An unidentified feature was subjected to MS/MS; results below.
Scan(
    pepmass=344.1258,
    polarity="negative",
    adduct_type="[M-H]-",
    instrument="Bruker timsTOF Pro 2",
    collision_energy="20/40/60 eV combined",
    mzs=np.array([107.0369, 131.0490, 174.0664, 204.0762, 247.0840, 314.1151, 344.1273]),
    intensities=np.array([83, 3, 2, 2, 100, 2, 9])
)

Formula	C17H19N3O5
Smiles	Cc1nc(COc2ccc(NC(=O)C3(C(=O)O)CC3(C)C)cc2)no1
